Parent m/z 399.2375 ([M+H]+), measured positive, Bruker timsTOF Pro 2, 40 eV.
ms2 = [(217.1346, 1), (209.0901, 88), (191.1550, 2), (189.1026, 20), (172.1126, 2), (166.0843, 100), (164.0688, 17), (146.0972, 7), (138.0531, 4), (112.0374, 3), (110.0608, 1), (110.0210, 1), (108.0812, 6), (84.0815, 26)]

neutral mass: 398.2293
formula: C20H29F3N4O
diagnostic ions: 84.0815 = tetrahydropyridinium (piperidine type)
smiles: C(N1CCC(NC(=O)N2CCC(N(C)c3ccccc3)CC2)CC1)C(F)(F)F
